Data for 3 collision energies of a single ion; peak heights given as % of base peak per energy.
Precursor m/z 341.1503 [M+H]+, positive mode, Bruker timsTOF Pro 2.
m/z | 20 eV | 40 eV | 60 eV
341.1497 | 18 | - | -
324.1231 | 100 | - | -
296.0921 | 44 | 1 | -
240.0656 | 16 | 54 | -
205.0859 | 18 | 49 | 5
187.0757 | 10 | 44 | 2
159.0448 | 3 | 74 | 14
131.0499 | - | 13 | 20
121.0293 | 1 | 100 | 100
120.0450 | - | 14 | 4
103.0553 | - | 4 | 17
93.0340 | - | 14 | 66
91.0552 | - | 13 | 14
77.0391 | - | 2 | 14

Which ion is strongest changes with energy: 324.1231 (C19H18NO4+) at the low end, 121.0293 (C7H5O2+) at the high end.
{"fragments": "324.1231 C19H18NO4+, 296.0921 C17H14NO4+, 240.0656 C14H10NO3+, 205.0859 C12H13O3+, 187.0757 C12H11O2+, 159.0448 C10H7O2+, 131.0499 C9H7O+, 121.0293 C7H5O2+", "formula": "C19H20N2O4", "smiles": "NC(=O)c1cccc(NC(=O)c2cccc(OCC3CCCO3)c2)c1"}
